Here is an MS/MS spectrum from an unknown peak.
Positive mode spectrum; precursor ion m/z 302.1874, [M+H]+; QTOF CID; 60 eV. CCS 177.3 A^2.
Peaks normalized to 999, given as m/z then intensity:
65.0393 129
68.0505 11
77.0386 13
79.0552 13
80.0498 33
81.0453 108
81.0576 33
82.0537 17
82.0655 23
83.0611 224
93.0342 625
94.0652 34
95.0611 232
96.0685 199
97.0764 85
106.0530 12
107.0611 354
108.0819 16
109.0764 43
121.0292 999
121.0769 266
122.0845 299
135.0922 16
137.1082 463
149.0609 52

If [M+H]+ is correct, the neutral compound is 302.1874 - 1.0073 = 301.1801 Da.
We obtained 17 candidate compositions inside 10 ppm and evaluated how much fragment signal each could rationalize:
C14H24FN3O3 -0.2 ppm, 73%
C17H23N3O2 +3.6 ppm, 98%
C12H24ClN7 +6.5 ppm, 73%
C14H27N3O2S -7.6 ppm, 73%
C10H20FN9O +8.8 ppm, 74%
In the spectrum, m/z 121.0292 is attributed to C7H5O2+ from C17H23N3O2, which C10H20FN9O cannot reproduce.
Result: C17H23N3O2 explains the most MS/MS signal at +3.6 ppm, RDBE 8.
Fragment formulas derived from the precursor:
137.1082 C8H13N2+, loss of C9H11NO2
122.0845 C7H10N2+, loss of C10H14NO2
121.0769 C7H9N2+, loss of C10H15NO2
121.0292 C7H5O2+, loss of C10H19N3
96.0685 C5H8N2+, loss of C12H16NO2
95.0611 C5H7N2+, loss of C12H17NO2
93.0342 C6H5O+, loss of C11H19N3O
83.0611 C4H7N2+, loss of C13H17NO2
65.0393 C5H5+, loss of C12H19N3O2
Candidate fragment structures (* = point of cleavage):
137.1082 *C(c1nccn1C)C(C)C
121.0292 *Oc1ccc(C(*)=O)cc1
96.0685 *C(*)c1nccn1C
95.0611 *C(*)c1nccn1C
Answer: C17H23N3O2, CCOc1ccc(C(=O)NC(c2nccn2C)C(C)C)cc1
